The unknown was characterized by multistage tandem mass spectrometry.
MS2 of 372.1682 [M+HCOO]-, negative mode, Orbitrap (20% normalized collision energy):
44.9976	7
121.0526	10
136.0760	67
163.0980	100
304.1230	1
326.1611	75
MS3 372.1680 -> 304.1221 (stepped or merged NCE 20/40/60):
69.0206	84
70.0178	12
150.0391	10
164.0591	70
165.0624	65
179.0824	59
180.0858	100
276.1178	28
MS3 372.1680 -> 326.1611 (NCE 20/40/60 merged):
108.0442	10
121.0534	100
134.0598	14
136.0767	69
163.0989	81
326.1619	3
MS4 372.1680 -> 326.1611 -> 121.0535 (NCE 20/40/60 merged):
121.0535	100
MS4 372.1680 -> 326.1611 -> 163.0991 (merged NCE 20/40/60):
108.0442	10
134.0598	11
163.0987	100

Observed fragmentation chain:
C18H22N5O4- -(CH2O2)-> C17H20N5O2- -(C10H13N4O)-> C7H7NO-
C18H22N5O4- -(CH2O2)-> C17H20N5O2- -(C9H9NO2)-> C8H11N4-
formula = C17H21N5O2
smiles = COc1ccc(C)cc1NC(=O)Nc1cnc(N2CCCC2)nc1
